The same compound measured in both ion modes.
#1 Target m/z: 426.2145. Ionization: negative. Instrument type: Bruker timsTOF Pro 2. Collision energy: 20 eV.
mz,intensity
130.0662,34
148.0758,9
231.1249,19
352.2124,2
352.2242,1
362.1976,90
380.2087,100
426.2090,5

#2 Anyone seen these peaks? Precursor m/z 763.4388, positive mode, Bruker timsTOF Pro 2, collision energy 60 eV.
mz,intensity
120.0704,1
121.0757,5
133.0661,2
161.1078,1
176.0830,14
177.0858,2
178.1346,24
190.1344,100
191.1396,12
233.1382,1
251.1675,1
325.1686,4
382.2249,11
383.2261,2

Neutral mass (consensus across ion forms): 381.2163 from 426.2145 as [M+HCOO]-, 381.2158 from 763.4388 as [2M+H]+
Question: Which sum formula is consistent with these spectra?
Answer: C21H27N5O2
Question: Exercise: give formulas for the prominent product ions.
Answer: from the [M+HCOO]- precursor, 380.2087 C21H26N5O2-; 362.1976 C21H24N5O-; 231.1249 C12H15N4O-; 148.0758 C9H10NO-; 130.0662 C9H8N-
Question: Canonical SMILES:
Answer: c1(CNC(=O)NC2c3ccccc3CC2O)ccc(N2CCN(C)CC2)nc1
